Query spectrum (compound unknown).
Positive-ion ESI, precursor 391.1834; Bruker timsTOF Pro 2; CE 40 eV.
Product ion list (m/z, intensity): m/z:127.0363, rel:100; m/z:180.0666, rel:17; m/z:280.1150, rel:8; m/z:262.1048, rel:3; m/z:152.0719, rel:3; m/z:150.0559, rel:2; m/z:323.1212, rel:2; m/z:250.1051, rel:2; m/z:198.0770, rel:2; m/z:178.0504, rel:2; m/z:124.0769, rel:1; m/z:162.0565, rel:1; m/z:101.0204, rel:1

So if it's [M+H]+, the molecule itself is 391.1834 - 1.0073 = 390.1761 Da.
10 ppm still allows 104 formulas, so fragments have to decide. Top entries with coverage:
C14H24F2N8OS -0.2 ppm, 99%
C16H22N8O4 -0.7 ppm, 100%
C18H25F3N2O4 -1.3 ppm, 100%
C21H24F2N2O3 +1.6 ppm, 100%
Fragment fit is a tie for C21H24F2N2O3 and C16H22N8O4. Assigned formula C21H24F2N2O3 (+1.6 ppm, RDBE 10).
Consistent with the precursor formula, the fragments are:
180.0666 C9H10NO3+, loss of C12H15F2N
127.0363 C7H5F2+, loss of C14H20N2O3
Give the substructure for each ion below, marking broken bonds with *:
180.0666 *C(=O)c1coc(C2CCOCC2)n1
127.0363 *Cc1cc(F)ccc1F
Thus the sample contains N-cyclopentyl-N-[(2,5-difluorophenyl)methyl]-2-(oxan-4-yl)-1,3-oxazole-4-carboxamide (C21H24F2N2O3), drawn as O=C(c1coc(C2CCOCC2)n1)N(Cc1cc(F)ccc1F)C1CCCC1.
